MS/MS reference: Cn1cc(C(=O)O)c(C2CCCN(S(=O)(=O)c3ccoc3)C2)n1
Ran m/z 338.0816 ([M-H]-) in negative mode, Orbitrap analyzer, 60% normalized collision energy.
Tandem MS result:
```text
41.0027 : 46
49.0077 : 46 C4H-
53.0026 : 24
63.9617 : 1000
64.9695 : 544
65.0025 : 214
66.0104 : 28
67.0182 : 802
77.9648 : 73
129.9720 : 25
130.9798 : 458
145.9906 : 124
```
